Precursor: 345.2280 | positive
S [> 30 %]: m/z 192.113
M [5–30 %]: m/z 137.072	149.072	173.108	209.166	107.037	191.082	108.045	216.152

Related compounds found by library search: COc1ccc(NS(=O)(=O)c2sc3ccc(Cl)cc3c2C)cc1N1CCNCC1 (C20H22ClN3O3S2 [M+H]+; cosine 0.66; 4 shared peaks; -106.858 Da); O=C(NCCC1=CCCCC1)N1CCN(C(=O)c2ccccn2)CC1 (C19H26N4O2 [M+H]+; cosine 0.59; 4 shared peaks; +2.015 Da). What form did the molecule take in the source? [M+H]+. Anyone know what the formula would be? C19H28N4O2. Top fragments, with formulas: 209.166 C12H21N2O+, 192.113 C10H14N3O+, 191.082 C10H11N2O2+, 173.108 C11H13N2+, 149.072 C8H9N2O+, 137.072 C7H9N2O+, 108.045 C6H6NO+. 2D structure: COc1ncnc2c1CN(C(C)C(=O)NCCC1=CCCCC1)CC2. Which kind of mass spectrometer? Bruker timsTOF Pro 2. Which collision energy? 40 eV. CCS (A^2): 189.8.
